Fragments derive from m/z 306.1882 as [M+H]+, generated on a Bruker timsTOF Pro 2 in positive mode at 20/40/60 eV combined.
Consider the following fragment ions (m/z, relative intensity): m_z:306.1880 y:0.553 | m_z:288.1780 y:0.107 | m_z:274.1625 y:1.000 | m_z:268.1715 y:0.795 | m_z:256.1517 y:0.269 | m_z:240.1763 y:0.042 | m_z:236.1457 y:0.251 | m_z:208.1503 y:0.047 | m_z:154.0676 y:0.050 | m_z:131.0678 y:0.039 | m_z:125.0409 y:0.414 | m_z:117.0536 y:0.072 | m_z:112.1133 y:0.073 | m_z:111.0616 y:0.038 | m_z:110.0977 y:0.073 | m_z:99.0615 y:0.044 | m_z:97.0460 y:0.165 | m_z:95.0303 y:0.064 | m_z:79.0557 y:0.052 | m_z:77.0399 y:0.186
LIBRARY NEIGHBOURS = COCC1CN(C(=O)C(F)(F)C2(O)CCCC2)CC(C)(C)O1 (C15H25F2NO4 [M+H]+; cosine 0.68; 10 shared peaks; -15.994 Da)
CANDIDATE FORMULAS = C15H25F2NO3 (+2.2 ppm), C11H24FN7S (+3.7 ppm), C21H23NO (+9.7 ppm); 12 CHNOPSFCl formulas within 10 ppm
FORMULA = C15H25F2NO3
PRECURSOR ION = C15H26F2NO3+
FRAGMENTS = 288.1780 C15H24F2NO2+, 274.1625 C14H22F2NO2+, 256.1517 C14H20F2NO+, 236.1457 C11H20F2NO2+, 110.0977 C7H12N+
SMILES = COCC1CCCCN(C(=O)C(F)(F)C2(O)CCCC2)C1
